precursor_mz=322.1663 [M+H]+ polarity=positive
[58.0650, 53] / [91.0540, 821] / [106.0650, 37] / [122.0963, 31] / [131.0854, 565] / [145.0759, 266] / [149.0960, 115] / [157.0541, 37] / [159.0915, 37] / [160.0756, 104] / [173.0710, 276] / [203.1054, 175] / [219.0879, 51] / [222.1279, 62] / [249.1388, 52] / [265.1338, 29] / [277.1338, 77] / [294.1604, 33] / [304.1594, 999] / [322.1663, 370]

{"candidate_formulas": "C18H19N5O (+0.2 ppm), C18H27NS2 (+1.7 ppm), C17H23NO5 (+4.4 ppm); 13 CHNOPSFCl formulas within 5 ppm", "formula": "C18H19N5O", "precursor_ion": "C18H20N5O+", "smiles": "c1cc(NC(=O)c2nnn(Cc3ccccc3)c2N)cc(C)c1C", "name": "5-amino-1-benzyl-N-(3,4-dimethylphenyl)-1H-1,2,3-triazole-4-carboxamide", "instrument": "Orbitrap ID-X", "collision_energy": "NCE 15%"}
